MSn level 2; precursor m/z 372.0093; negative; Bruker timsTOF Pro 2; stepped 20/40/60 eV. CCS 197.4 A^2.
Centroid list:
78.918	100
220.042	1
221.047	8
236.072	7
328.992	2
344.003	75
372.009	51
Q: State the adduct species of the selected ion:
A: [M-H]-
Q: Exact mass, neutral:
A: 373.0174
Q: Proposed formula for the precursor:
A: C15H11BrN5O2-
Q: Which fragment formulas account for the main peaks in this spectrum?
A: 78.918 Br-
Q: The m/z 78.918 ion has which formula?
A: Br-
Q: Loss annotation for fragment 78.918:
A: C15H11N5O2
Q: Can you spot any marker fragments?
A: 78.918 = bromide
Q: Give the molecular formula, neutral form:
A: C15H12BrN5O2
Q: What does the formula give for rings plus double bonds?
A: 12
Q: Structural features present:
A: amide, methoxy, benzene ring, aryl bromide
Q: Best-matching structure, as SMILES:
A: COc1ccc(C(=O)Nc2cccc(-c3nnn[nH]3)c2)c(Br)c1
Q: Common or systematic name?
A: 2-bromo-4-methoxy-N-[3-(1H-1,2,3,4-tetrazol-5-yl)phenyl]benzamide
